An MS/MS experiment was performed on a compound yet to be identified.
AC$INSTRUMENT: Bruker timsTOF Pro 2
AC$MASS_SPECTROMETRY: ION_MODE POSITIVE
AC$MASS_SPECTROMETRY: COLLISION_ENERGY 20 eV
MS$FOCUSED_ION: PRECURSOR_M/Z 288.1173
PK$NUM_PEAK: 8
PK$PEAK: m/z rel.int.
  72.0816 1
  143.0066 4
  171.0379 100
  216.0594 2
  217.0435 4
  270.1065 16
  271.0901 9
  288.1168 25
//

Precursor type [M+H]+; M(neutral) = 288.1173 - 1.0073 = 287.1100 Da.
Considering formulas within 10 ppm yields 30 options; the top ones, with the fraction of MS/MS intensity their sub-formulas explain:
C9H16F3N3O4 +2.6 ppm, 100%
C14H19ClFNO2 +4.1 ppm, 100%
C7H21N5O3S2 +5.0 ppm, 100%
C14H19ClFNO2 or C9H16F3N3O4? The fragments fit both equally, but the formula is C14H19ClFNO2 (+4.1 ppm, RDBE 5).
Explaining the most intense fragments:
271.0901 C14H17ClFO2+, loss of ammonia (H3N)
270.1065 C14H18ClFNO+, loss of water (H2O)
171.0379 C9H9ClF+, loss of C5H11NO2
Portions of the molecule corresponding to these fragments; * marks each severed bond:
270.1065 *CCC(C)NC(=O)C(C)(C)c1ccc(Cl)cc1F
171.0379 *C(C)(C)c1ccc(Cl)cc1F
Pretty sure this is 2-(4-chloro-2-fluorophenyl)-N-(4-hydroxybutan-2-yl)-2-methylpropanamide, C14H19ClFNO2, SMILES CC(CCO)NC(=O)C(C)(C)c1ccc(Cl)cc1F.
